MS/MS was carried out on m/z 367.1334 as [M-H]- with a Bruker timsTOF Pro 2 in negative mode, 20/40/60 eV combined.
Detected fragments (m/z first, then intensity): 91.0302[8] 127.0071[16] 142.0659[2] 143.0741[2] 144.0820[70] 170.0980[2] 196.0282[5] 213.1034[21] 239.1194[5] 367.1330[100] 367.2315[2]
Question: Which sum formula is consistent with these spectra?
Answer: C20H21ClN4O
Question: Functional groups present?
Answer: amide, aniline nitrogen, benzene ring, pyridine, indole, piperazine, aryl chloride
Question: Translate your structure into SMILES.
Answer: Cc1ccc2[nH]c(C(=O)N3CCN(c4ncccc4Cl)CC3)cc2c1C
